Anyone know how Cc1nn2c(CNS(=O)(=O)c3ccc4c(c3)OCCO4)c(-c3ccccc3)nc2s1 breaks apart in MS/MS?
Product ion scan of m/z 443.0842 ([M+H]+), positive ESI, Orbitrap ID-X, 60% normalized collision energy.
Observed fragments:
strong (>30%): 187.0322 202.0431 [C10H8N3S+] 228.0589 [C12H10N3S+]
medium (5-30%): 117.0569 128.0491 146.0597 153.0542 163.0498 175.0322 199.0057 [C8H7O4S+] 216.0589 [C11H10N3S+]
weak (<5%): 99.0008 107.0124 [C6H3O2+] 129.0570 141.0695 148.0213 151.0386 160.0213 203.0508 243.0698 [C12H11N4S+]
